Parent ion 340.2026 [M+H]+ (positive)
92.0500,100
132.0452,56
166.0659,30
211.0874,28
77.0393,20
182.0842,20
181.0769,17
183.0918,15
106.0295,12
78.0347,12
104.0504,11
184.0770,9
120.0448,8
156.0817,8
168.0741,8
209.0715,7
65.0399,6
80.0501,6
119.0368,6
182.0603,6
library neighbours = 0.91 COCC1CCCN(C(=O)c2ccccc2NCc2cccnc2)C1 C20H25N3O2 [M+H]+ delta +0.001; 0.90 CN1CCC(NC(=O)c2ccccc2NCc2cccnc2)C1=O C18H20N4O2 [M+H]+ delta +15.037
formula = C20H25N3O2
fragments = 211.0874 C13H11N2O+; 183.0918 C12H11N2+; 182.0842 C12H10N2+; 181.0769 C12H9N2+; 166.0659 C12H8N+; 132.0452 C8H6NO+; 92.0500 C6H6N+; 77.0393 C6H5+
smiles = O=C(NCC1CCCCC1O)c1ccccc1NCc1cccnc1
instrument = Bruker timsTOF Pro 2
collision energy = 60 eV
ccs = 180.0
